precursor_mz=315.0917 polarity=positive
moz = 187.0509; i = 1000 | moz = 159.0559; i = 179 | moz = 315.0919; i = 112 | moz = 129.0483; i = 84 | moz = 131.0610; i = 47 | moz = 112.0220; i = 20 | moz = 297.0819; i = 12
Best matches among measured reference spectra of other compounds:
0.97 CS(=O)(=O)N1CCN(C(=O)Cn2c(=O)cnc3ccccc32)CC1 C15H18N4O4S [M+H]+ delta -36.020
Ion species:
[M+H]+
Formula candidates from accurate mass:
C15H14N4O2S (+2.2 ppm), C12H13ClF2N6 (-4.5 ppm), C7H19ClN8S2 (-5.9 ppm), C9H16ClF5N2O2 (+7.6 ppm); 66 CHNOPSFCl formulas within 10 ppm
Neutral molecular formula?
C15H14N4O2S
Structure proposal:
Cc1csc(CNC(=O)Cn2c(=O)cnc3ccccc32)n1
MS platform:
Bruker timsTOF Pro 2
CE:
20 eV
CCS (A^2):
167.5
